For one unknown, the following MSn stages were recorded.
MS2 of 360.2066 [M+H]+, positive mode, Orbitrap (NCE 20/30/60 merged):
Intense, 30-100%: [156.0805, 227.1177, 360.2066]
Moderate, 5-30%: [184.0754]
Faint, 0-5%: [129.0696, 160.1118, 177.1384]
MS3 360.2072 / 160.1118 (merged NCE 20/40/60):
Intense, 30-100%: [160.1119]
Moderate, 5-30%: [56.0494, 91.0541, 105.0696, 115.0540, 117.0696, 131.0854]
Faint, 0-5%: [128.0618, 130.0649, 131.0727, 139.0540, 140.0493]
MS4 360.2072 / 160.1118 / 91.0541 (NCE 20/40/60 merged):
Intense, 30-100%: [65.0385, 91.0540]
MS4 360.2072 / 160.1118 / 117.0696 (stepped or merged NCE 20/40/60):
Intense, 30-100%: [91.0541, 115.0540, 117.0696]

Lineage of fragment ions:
C23H26N3O+, minus C12H12N2O gives C11H14N+, minus C4H7N gives C7H7+
C23H26N3O+, minus C12H12N2O gives C11H14N+, minus C2H5N gives C9H9+
1. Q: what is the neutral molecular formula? C23H25N3O
2. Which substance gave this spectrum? 2-(1-PHENYL-1H-PYRROL-2-YL)-N-[2-(1,2,3,4-TETRAHYDROISOQUINOLIN-2-YL)ETHYL]ACETAMIDE
3. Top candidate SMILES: O=C(Cc1cccn1-c1ccccc1)NCCN1CCc2ccccc2C1
